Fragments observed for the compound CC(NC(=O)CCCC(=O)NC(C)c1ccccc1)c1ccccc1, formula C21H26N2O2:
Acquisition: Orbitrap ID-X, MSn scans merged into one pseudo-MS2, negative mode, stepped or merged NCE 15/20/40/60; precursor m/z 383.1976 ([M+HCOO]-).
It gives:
TALL, above 30% of base peak	44.9977	337.1921
MEDIUM, 5-30%	162.0917	174.0918
